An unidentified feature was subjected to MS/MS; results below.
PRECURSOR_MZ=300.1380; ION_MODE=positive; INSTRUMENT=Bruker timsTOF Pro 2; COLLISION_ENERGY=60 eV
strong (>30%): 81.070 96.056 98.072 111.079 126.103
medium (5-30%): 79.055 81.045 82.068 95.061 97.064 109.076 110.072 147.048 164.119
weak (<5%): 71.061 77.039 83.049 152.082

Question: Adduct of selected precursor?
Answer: [M+H]+
Question: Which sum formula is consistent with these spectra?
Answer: C13H21N3O3S
Question: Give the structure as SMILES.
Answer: C1(CC(=O)Nc2cc(CC)nn2C)CCCS(=O)(=O)C1
